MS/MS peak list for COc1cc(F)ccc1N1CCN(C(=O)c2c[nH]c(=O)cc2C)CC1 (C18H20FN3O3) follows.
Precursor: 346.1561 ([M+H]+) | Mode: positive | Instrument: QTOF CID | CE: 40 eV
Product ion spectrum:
Strong (> 30 %): 136.0399 [C7H6NO2+] | Medium (5–30 %): 211.1245 [C11H16FN2O+],168.0824 [C9H11FNO+] | Weak (≤ 5 %): 108.0450 [C6H6NO+],80.0499 [C5H6N+]
CCS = 186.0
